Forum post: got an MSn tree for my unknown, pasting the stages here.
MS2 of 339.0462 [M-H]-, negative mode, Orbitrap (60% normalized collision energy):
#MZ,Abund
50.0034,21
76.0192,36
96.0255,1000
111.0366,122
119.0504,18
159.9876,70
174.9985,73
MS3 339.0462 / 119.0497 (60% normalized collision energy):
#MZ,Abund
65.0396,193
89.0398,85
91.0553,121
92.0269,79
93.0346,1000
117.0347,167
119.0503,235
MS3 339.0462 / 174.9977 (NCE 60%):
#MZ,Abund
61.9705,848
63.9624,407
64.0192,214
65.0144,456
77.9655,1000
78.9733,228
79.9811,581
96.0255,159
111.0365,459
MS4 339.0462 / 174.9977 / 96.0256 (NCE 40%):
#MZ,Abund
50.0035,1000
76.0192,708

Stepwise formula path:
C14H12FN2O5S-, minus C6H5FN2O4S gives C8H7O-
formula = C14H13FN2O5S
smiles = O=C(O)C(Cc1ccc(O)cc1)NS(=O)(=O)c1cncc(F)c1
